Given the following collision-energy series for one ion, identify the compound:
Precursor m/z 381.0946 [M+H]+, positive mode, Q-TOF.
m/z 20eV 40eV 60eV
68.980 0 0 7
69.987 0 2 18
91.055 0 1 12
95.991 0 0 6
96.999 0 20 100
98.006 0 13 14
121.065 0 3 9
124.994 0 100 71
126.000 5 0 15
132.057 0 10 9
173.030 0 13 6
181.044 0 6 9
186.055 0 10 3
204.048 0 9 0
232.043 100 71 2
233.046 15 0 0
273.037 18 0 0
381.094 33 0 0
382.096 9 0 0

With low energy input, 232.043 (C12H10NO2S+) is the prominent product ion; with high energy input, 96.999 (C4H3NS+) is.
Fragments	273.037 C10H13N2O3S2+, 232.043 C12H10NO2S+, 124.994 C5H3NOS+, 98.006 C4H4NS+, 96.999 C4H3NS+, 91.055 C7H7+, 69.987 C3H2S+
Formula	C17H20N2O4S2
Smiles	Cc1ccc(OCc2nc(C(=O)N(C)C3CCS(=O)(=O)C3)cs2)cc1
